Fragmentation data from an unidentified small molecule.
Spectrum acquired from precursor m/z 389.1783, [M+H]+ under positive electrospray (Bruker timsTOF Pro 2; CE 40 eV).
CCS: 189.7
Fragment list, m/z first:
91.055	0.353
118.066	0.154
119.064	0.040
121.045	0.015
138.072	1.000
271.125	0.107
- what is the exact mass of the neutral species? 388.1699
- Which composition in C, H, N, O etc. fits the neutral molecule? C23H21FN4O
- Unsaturation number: 15
- Which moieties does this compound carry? urea, benzene ring, imidazole, aryl fluoride
- What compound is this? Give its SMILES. O=C(NCc1ccccc1)NC(Cn1cnc2ccccc21)c1ccc(F)cc1
- Can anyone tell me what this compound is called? 3-[2-(1H-1,3-benzodiazol-1-yl)-1-(4-fluorophenyl)ethyl]-1-benzylurea
